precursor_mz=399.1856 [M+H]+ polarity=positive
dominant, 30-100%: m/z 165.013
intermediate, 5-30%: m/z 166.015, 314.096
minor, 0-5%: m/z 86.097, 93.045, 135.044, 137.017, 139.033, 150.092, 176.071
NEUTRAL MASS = 398.1776
CANDIDATE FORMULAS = C21H26N4O2S (+1.7 ppm), C13H27F5N4O2S (+2.1 ppm), C19H25F3N4S (+7.8 ppm), C13H27FN6O5S (+8.9 ppm); 103 CHNOPSFCl formulas within 10 ppm
FORMULA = C21H26N4O2S
SMILES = COc1ccccc1C(CNC(=O)c1sc2nccn2c1C)N1CCCCC1
INSTRUMENT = Bruker timsTOF Pro 2
COLLISION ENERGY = 40 eV
CCS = 197.5
